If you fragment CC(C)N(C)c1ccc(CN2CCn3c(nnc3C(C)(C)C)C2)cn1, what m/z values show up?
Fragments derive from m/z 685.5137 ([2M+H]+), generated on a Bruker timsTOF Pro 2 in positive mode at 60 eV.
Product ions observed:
-----
* 121.0768 -> 4 <C7H9N2+>
* 163.1242 -> 9 <C10H15N2+>
* 165.1394 -> 5 <C10H17N2+>
* 193.1453 -> 5 <C10H17N4+>
* 301.2143 -> 32 <C16H25N6+>
* 343.2613 -> 100 <C19H31N6+>
-----
